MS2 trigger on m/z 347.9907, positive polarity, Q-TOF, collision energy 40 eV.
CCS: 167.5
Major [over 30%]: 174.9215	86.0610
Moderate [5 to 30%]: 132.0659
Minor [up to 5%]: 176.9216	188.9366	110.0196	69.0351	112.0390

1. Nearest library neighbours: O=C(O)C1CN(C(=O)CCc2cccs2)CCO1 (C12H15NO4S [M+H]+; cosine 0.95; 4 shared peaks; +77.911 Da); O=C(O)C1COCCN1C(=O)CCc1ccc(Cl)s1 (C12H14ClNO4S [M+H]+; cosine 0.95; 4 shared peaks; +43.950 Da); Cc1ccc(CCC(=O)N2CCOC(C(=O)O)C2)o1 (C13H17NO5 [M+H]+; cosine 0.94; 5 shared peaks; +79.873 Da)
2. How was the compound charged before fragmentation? [M+H]+
3. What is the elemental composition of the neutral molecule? C12H14BrNO4S
4. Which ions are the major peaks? 188.9366 C6H6BrS+, 174.9215 C5H4BrS+, 132.0659 C5H10NO3+, 86.0610 C4H8NO+
5. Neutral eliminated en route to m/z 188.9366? C6H9NO4
6. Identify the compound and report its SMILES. O=C(O)C1CN(C(=O)CCc2cc(Br)cs2)CCO1
